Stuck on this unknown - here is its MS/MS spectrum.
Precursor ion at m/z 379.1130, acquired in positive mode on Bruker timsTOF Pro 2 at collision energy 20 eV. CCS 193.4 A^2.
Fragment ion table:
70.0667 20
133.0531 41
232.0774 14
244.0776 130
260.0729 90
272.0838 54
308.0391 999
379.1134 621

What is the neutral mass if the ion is [M+H]+? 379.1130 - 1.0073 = 378.1057 Da.
Taking C18H19FN2O4S from the 152 candidates at 10 ppm (+2.0 ppm error, RDBE 10).
Product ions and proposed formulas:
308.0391 C14H11FNO4S+, loss of pyrrolidine (C4H9N)
244.0776 C14H11FNO2+, loss of C4H9NO2S
Each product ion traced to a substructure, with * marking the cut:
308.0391 *S(=O)(=O)c1ccc(NC(=O)COc2ccccc2F)cc1
244.0776 *c1ccc(NC(=O)COc2ccccc2F)cc1
Output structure O=C(COc1ccccc1F)Nc1ccc(S(=O)(=O)N2CCCC2)cc1, formula C18H19FN2O4S.
